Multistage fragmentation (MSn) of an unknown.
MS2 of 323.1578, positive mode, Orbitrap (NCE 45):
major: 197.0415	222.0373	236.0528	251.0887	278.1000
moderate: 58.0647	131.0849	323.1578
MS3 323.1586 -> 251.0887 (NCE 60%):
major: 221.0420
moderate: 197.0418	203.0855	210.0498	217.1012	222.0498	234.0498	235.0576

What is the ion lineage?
C20H23N2S+ -(C3H8N2)-> C17H15S+
1. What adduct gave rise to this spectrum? [M+H]+
2. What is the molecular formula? C20H22N2S
3. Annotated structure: CN(C)CCCC1c2ccccc2Sc2ccccc2C1C#N
